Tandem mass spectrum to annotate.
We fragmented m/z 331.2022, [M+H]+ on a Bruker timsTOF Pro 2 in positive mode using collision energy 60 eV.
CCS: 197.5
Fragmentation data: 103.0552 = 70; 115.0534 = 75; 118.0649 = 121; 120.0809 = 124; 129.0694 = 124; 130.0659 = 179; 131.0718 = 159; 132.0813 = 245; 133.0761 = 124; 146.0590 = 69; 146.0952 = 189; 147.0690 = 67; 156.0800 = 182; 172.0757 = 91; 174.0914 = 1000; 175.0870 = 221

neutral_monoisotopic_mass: 330.1943. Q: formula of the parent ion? C19H27N2O3+. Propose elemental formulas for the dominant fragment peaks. 175.0870 C10H11N2O+, 174.0914 C11H12NO+, 156.0800 C11H10N+, 146.0952 C10H12N+, 132.0813 C9H10N+, 130.0659 C9H8N+, 129.0694 C10H9+, 120.0809 C8H10N+. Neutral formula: C19H26N2O3. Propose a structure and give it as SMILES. CC(NC(=O)COC1CCCCC1)c1ccc2c(c1)CCC(=O)N2.
